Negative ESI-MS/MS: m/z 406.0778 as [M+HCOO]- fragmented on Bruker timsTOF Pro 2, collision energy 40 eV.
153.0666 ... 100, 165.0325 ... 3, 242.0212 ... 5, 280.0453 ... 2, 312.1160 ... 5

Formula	C15H15ClF3N3O2
Precursor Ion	C16H16ClF3N3O4-
Smiles	FC(F)(F)c1cc(Cl)cc(NCc2noc(C3CCOCC3)n2)c1
Name	3-chloro-N-{[5-(oxan-4-yl)-1,2,4-oxadiazol-3-yl]methyl}-5-(trifluoromethyl)aniline
